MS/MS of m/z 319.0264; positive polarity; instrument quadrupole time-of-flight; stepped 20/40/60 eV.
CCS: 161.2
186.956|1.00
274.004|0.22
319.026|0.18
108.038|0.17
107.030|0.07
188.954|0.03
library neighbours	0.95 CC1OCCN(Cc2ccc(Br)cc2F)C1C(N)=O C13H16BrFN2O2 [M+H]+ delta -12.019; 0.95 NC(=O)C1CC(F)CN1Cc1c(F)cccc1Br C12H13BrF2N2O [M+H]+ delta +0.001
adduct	[M+H]+
neutral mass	318.0179
formula	C12H13BrF2N2O
fragments	274.004 C11H11BrF2N+
neutral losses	CH3NO (formamide (or NH3 + CO)) to 274.004
groups	amide; tertiary amine; benzene ring; pyrrolidine; aryl fluoride; aryl bromide
smiles	NC(=O)C1CC(F)CN1Cc1ccc(Br)c(F)c1
